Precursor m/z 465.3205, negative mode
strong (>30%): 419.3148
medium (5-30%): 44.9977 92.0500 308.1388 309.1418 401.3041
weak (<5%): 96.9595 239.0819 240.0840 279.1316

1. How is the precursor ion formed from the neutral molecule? [M+HCOO]-
2. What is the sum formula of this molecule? C26H44O4
3. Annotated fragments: 419.3148 C26H43O4-; 401.3041 C26H41O3-; 44.9977 CHO2-
4. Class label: Bile acids, alcohols and derivatives
5. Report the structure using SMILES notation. CCC1C(O)C2C3CCC(C(C)CCC(=O)O)C3(C)CCC2C2(C)CCC(O)CC12
6. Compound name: Obeticholic acid
7. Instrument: Orbitrap ID-X
8. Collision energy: 60% (normalized)
